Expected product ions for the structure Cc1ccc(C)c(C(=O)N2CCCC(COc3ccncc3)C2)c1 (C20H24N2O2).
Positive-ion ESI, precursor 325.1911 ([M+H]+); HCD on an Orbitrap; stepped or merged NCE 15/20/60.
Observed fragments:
mass|RelativeIntensity|Ion
105.070|15|C8H9+
123.081|9|
133.065|100|C9H9O+
230.154|98|C15H20NO+
325.191|6|C20H25N2O2+
